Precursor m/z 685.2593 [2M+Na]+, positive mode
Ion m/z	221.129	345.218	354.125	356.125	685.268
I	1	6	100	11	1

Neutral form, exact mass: 331.1354. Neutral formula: C17H21N3O2S. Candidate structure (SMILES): Cc1nc(C2CCCN(C(=O)c3ccn(C)c(=O)c3)C2)sc1C. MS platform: Bruker timsTOF Pro 2. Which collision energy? stepped 20/40/60 eV. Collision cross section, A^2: 248.2.
